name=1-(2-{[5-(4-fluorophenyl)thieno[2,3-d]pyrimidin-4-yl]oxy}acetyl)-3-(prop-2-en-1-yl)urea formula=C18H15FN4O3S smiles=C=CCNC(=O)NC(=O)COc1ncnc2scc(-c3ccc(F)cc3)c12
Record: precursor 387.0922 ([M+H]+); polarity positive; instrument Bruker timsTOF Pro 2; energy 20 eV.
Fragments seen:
[141.0664 = 13; 247.0345 = 3 "C12H8FN2OS+"; 259.0332 = 10 "C13H8FN2OS+"; 287.0287 = 51 "C14H8FN2O2S+"; 289.0270 = 3; 304.0554 = 19 "C14H11FN3O2S+"; 330.0346 = 100 "C15H9FN3O3S+"; 332.0322 = 7; 387.0943 = 6 "C18H16FN4O3S+"]
CCS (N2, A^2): 186.2
